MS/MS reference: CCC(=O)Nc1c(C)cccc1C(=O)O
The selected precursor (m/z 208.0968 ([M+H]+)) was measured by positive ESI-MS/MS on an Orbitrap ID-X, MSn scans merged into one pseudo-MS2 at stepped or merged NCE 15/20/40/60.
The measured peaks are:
{190.0862, 194} "C11H12NO2+"; {152.0705, 68} "C8H10NO2+"; {134.0599, 999} "C8H8NO+"; {106.0651, 334} "C7H8N+"; {95.0491, 272} "C6H7O+"; {79.0541, 538} "C6H7+"; {77.0385, 360} "C6H5+"; {57.0334, 38} "C3H5O+"; {53.0386, 40}; {51.0229, 53}.
